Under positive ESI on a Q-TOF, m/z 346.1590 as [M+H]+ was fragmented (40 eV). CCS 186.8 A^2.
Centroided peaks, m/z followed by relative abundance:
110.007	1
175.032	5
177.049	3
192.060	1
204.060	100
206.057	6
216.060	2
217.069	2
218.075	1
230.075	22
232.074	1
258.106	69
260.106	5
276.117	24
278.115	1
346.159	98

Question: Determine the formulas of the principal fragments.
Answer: 276.117 C14H18N3OS+; 258.106 C14H16N3S+; 230.075 C12H12N3S+; 204.060 C10H10N3S+; 175.032 C9H7N2S+
Question: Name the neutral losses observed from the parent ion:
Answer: C4H8O2 (C4H8O2) to 258.106
Question: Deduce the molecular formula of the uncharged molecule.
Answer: C18H23N3O2S
Question: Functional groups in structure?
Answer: aniline nitrogen, piperidine, thiophene, pyrimidine
Question: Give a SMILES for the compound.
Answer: C1CC(OC2CCOC2)CCN1c1cc(C)nc(-c2cccs2)n1
